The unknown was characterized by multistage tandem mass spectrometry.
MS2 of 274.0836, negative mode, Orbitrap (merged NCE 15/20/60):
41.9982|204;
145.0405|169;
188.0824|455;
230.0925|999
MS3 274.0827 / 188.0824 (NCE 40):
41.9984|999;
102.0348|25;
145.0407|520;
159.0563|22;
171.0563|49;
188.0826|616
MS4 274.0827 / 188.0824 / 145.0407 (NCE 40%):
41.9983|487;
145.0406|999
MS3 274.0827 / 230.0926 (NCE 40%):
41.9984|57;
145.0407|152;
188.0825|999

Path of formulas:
C13H12N3O4-, minus C3H2O3 gives C10H10N3O-, minus C2H5N gives C8H5N2O-
C13H12N3O4-, minus CO2 gives C12H12N3O2-
Ion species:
[M-H]-
What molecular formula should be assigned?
C13H13N3O4
In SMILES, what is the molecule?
CC(NC(=O)CC(=O)O)c1nc(=O)c2ccccc2[nH]1
